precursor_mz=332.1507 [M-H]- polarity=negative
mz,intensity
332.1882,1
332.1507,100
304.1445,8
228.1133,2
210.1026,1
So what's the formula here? C19H19N5O. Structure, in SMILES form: Cc1cc(C)n(Cc2cccc(C(=O)NN=Cc3cccnc3)c2)n1. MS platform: Orbitrap ID-X. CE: NCE 20.
